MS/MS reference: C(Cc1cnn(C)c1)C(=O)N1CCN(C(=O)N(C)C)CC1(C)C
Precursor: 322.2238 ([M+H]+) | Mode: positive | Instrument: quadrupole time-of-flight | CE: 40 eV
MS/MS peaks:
72.045 19 = C3H6NO+, 87.056 4 = C3H7N2O+, 95.061 49 = C5H7N2+, 98.097 23 = C6H12N+, 99.056 5 = C4H7N2O+, 115.087 5 = C5H11N2O+, 137.071 10 = C7H9N2O+, 141.102 100 = C7H13N2O+, 169.134 28 = C9H17N2O+, 180.113 6 = C9H14N3O+, 186.161 10 = C9H20N3O+, 233.176 7 = C13H21N4+
